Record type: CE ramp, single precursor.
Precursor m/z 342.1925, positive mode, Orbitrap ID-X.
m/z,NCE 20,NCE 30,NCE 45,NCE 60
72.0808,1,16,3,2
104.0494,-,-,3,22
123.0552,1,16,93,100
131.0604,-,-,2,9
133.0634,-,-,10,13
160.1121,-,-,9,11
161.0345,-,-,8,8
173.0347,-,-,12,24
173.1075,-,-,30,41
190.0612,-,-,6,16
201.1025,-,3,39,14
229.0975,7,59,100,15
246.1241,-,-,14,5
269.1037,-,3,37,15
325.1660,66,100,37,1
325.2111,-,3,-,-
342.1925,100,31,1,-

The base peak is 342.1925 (C18H24N5O2+) when the collision energy is low and 123.0552 (C6H7N2O+) when it is high.
Question: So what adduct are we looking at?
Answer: [M+H]+
Question: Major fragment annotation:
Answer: 325.1660 C18H21N4O2+, 269.1037 C14H13N4O2+, 246.1241 C13H16N3O2+, 229.0975 C13H13N2O2+, 201.1025 C12H13N2O+, 190.0612 C9H8N3O2+, 173.1075 C11H13N2+, 173.0347 C9H5N2O2+
Question: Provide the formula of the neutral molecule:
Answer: C18H23N5O2
Question: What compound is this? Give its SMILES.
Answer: Cc1cc(C(=O)Nc2ccc(C(N)=O)c(N3CCCCC3)c2)n(C)n1
